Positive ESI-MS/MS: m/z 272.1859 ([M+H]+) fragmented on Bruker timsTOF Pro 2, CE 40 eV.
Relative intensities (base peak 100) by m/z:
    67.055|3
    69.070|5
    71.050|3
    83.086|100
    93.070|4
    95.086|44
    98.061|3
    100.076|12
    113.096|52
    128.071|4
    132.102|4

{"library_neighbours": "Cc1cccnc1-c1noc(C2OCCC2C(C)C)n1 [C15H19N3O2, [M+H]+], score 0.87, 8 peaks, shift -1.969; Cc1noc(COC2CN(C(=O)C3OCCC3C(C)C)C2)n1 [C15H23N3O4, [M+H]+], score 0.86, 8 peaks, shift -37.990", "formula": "C14H25NO4", "precursor_ion": "C14H26NO4+", "smiles": "COCC1COCCN1C(=O)C1OCCC1C(C)C", "name": "rac-3-(methoxymethyl)-4-[(2R,3R)-3-(propan-2-yl)oxolane-2-carbonyl]morpholine"}
